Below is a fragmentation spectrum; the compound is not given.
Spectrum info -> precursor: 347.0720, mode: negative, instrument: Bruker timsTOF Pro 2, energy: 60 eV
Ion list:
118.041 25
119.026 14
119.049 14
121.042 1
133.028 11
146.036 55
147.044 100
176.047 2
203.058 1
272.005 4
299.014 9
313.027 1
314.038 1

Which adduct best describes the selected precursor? [M-H]-. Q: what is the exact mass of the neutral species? 348.0789. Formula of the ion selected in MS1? C16H13ClFN4O2-. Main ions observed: 299.014 C14H5ClFN4O-; 146.036 C7H4N3O-; 118.041 C6H4N3-. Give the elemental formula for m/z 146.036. C7H4N3O-. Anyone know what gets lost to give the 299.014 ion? C2H8O. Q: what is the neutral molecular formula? C16H14ClFN4O2. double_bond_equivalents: 11. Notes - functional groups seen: amide, phenol, benzene ring, pyridine, pyrazole, aryl fluoride, aryl chloride. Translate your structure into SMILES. CN(Cc1ccc(Cl)c(F)c1)C(=O)c1cnc2c(cnn2C)c1O. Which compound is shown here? N-[(4-chloro-3-fluorophenyl)methyl]-4-hydroxy-N,1-dimethyl-1H-pyrazolo[3,4-b]pyridine-5-carboxamide.
